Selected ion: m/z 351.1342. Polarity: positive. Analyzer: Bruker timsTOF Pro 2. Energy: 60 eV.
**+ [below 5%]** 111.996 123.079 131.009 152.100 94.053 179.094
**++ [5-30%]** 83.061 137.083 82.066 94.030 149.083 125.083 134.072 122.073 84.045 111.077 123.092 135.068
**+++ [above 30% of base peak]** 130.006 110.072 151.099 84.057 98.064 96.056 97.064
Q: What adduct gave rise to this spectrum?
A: [M+H]+
Q: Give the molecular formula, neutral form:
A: C15H19ClN6O2
Q: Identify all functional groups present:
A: amide, tertiary amine, pyridine, aryl chloride
Q: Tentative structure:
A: Cc1nnc2n1CC(C(=O)NCCOc1cncc(Cl)c1)N(C)C2
Q: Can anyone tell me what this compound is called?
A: N-{2-[(5-chloropyridin-3-yl)oxy]ethyl}-3,7-dimethyl-5H,6H,7H,8H-[1,2,4]triazolo[4,3-a]pyrazine-6-carboxamide
